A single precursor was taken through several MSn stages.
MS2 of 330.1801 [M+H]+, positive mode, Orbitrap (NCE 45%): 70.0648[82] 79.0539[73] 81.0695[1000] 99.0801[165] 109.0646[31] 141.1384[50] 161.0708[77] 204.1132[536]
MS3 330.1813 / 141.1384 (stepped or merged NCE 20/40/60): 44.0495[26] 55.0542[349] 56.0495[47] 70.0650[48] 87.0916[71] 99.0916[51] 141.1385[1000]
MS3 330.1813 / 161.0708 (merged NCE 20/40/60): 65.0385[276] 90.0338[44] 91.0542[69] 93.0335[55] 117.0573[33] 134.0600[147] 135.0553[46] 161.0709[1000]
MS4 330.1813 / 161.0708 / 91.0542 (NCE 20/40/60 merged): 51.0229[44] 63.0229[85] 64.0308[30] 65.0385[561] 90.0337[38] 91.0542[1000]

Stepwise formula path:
C18H24N3O3+, minus C10H7NO3 gives C8H17N2+
C18H24N3O3+, minus C9H15NO2 gives C9H9N2O+, minus C2H2N2O gives C7H7+
FORMULA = C18H23N3O3
SMILES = CC1(C)CCC(C(=O)N2CCN(c3nc4ccccc4o3)CC2)O1
